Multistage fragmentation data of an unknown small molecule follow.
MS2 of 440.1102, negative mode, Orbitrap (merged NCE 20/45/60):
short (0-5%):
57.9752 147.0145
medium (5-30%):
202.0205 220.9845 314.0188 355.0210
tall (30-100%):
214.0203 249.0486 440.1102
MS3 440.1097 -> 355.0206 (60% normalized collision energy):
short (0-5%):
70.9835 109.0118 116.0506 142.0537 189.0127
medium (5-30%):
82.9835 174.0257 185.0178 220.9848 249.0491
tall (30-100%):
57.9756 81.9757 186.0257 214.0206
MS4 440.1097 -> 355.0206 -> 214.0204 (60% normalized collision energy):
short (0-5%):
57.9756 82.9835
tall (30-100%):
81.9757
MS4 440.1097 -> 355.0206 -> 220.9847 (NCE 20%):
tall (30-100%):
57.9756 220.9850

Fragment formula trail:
C22H22N3O3S2- -(C5H11N)-> C17H11N2O3S2- -(C6H5O2S)-> C11H6N2OS-
C22H22N3O3S2- -(C5H11N)-> C17H11N2O3S2- -(C8H6O2)-> C9H5N2OS2-
Q: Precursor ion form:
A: [M-H]-
Q: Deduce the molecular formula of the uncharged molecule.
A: C22H23N3O3S2
Q: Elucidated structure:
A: O=C(CSc1nc(-c2ccccc2)[nH]c1S(=O)(=O)c1ccccc1)N1CCCCC1
